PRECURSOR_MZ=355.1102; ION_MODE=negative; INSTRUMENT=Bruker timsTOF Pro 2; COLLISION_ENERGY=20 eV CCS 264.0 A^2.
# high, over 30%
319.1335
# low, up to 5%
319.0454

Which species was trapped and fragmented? [M+Cl]-. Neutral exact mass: 320.1404. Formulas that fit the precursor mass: C13H24N2O5S (+0.6 ppm), C16H21ClN4O (+1.3 ppm), C11H21ClF4N4 (+5.3 ppm), C9H20N8O3S (+9.0 ppm), C13H25ClN4OS (-9.3 ppm); 46 CHNOPSFCl formulas within 10 ppm. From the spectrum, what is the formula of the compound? C16H21ClN4O. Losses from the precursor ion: ClH (hydrogen chloride) to 319.1335. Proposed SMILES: n1[nH]c2ccc(Cl)cc2c1C(=O)NC1CCN(C(C)C)CC1.
